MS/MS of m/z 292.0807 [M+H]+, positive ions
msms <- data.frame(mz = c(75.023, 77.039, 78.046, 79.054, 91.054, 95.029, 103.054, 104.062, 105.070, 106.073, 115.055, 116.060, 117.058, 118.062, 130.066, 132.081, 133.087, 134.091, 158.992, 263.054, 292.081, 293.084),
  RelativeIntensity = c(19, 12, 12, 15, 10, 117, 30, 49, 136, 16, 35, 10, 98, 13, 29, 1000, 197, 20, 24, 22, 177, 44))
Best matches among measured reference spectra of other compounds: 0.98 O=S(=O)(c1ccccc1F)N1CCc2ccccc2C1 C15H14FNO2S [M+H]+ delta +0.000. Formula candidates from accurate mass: C15H14FNO2S (+1.7 ppm), C10H9F4N5O (-3.1 ppm), C10H10ClN9 (-4.6 ppm), C8H17ClF2N3O2P (+6.6 ppm); 44 CHNOPSFCl formulas within 10 ppm. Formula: C15H14FNO2S. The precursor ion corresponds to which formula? C15H15FNO2S+. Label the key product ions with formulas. 117.058 C8H7N+; 105.070 C8H9+; 95.029 C6H4F+. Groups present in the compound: sulfonamide; benzene ring; aryl fluoride. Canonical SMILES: O=S(=O)(c1cccc(F)c1)N1CCc2ccccc2C1. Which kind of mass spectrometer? Bruker timsTOF Pro 2. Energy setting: stepped 20/40/60 eV. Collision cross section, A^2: 159.1.
